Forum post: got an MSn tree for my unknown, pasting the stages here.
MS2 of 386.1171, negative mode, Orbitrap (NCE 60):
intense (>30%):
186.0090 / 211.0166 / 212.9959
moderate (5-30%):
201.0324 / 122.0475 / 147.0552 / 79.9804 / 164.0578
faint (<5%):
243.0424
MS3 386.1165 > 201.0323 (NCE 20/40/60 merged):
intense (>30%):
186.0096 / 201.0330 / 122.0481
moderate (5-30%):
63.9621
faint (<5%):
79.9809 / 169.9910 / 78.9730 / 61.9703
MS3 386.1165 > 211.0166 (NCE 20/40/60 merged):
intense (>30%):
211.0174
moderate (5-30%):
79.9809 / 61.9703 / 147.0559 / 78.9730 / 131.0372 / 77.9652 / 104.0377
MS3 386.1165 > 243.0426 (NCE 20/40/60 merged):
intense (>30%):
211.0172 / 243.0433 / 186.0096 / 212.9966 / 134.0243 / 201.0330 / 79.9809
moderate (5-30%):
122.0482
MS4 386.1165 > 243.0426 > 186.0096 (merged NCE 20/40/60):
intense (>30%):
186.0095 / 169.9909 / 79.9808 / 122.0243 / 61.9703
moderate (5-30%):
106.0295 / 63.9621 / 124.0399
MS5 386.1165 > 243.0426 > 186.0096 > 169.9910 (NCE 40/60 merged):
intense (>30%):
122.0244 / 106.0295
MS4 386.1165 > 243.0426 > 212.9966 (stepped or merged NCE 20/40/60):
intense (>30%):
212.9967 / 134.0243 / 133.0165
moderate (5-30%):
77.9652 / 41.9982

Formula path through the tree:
C19H20N3O4S- -(C12H11NO)-> C7H9N2O3S-
1. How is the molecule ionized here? [M-H]-
2. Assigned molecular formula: C19H21N3O4S
3. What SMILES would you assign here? COc1ccc(S(=O)(=O)NCCc2c[nH]c3ccccc23)cc1NC(C)=O
